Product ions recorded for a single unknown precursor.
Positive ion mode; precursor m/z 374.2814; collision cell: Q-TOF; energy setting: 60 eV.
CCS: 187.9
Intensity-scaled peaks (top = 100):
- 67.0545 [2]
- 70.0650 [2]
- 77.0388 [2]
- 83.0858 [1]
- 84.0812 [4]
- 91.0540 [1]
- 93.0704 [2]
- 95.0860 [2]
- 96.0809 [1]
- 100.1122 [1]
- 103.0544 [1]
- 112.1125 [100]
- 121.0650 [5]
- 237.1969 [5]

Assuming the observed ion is [M+H]+, M is 374.2814 - 1.0073 = 373.2741 Da.
Against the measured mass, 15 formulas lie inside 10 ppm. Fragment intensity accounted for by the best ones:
C15H35N9S +1.4 ppm, 99%
C22H35N3O2 +3.2 ppm, 100%
C17H33F2N7 -6.5 ppm, 99%
Equally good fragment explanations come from C22H35N3O2 and C15H35N9S. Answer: C22H35N3O2, with +3.2 ppm error and RDBE 7.
Subformula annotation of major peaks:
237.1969 C14H25N2O+, loss of C8H11NO
121.0650 C8H9O+, loss of C14H27N3O
112.1125 C7H14N+, loss of C15H22N2O2
84.0812 C5H10N+, loss of C17H26N2O2; tetrahydropyridinium (piperidine type)
Cleaved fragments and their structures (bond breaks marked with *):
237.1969 *C(=O)N1CCC(CCN2CCCCC2C)CC1
121.0650 *CCc1ccc(O)cc1
112.1125 *CN1CCCCC1C
Verdict: CC1CCCCN1CCC1CCN(C(=O)NCCc2ccc(O)cc2)CC1 (formula C22H35N3O2).
